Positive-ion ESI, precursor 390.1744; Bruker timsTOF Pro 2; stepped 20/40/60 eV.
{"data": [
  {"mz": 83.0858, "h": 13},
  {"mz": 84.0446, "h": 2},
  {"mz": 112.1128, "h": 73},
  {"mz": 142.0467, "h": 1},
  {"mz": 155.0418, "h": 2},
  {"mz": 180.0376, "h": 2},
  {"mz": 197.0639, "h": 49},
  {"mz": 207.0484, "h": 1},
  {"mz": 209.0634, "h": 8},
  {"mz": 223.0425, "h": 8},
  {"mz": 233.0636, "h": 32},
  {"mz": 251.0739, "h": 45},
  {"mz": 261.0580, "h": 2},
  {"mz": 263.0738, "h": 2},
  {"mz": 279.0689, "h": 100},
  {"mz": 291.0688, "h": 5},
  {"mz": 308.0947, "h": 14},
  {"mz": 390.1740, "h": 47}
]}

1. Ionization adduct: [M+H]+
2. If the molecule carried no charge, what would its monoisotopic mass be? 389.1663
3. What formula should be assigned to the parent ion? C19H22F2N5O2+
4. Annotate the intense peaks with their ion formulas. 308.0947 C16H11FN5O+; 279.0689 C12H9F2N4O2+; 251.0739 C11H9F2N4O+; 233.0636 C11H7F2N4+; 223.0425 C9H5F2N4O+; 197.0639 C8H7F2N4+; 112.1128 C7H14N+; 83.0858 C6H11+
5. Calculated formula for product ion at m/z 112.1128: C7H14N+
6. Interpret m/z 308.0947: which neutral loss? C3H11FO
7. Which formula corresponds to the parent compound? C19H21F2N5O2
8. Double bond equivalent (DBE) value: 11
9. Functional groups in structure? amide, lactam, benzene ring, aryl fluoride
10. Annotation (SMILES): O=C(Nc1nc(-c2c(F)cccc2F)n[nH]1)C1CC(=O)N(C2CCCCC2)C1
